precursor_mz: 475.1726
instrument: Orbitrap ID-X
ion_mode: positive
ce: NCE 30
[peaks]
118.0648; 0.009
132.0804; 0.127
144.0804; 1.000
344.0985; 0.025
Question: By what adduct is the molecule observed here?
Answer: [M+H]+
Question: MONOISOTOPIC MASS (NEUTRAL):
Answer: 474.1647
Question: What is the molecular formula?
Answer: C24H30N2O4S2
Question: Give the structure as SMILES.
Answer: CC(C)(C)c1ccc(S(=O)(=O)C2CS(=O)(=O)CC2NCCc2c[nH]c3ccccc23)cc1
